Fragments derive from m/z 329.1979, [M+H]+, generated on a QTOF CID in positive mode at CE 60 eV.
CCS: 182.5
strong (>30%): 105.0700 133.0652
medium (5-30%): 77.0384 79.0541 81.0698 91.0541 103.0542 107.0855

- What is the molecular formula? C18H24N4O2
- Which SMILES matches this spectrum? Cc1cccc(C(=O)NC2CCCCC2n2cc(CO)nn2)c1C
